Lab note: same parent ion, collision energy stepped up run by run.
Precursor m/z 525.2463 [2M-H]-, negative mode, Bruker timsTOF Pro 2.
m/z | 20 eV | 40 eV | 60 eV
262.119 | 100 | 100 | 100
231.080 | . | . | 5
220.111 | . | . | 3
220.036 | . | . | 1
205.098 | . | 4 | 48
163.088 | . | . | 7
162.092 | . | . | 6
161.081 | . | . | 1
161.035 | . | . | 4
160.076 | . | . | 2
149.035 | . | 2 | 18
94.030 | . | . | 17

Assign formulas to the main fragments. 262.119 C13H16N3O3-, 205.098 C11H13N2O2-, 149.035 C7H5N2O2-, 94.030 C5H4NO-. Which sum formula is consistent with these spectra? C13H17N3O3. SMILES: CNC(=O)C1CCCN(C(=O)c2ccc(O)nc2)C1. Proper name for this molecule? 1-(6-hydroxypyridine-3-carbonyl)-N-methylpiperidine-3-carboxamide.
